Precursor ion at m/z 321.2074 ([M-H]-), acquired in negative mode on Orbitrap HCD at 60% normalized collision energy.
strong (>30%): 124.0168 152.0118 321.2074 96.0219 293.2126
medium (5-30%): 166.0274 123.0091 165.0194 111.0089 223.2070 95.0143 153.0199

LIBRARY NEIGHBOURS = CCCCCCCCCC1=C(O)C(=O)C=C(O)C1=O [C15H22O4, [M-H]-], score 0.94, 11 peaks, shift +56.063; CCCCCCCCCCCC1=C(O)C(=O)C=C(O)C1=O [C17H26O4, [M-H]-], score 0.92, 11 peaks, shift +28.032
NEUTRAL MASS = 322.2144
CANDIDATE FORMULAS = C19H30O4 (+0.8 ppm), C10H24F2N10 (-2.1 ppm), C16H31FO5 (-2.7 ppm); 8 CHNOPSFCl formulas within 5 ppm
FORMULA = C19H30O4
NP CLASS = Polyketides / Aromatic polyketides
SMILES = CCCCCCCCCCCCCC1=C(O)C(=O)C=C(O)C1=O
NAME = Rapanone
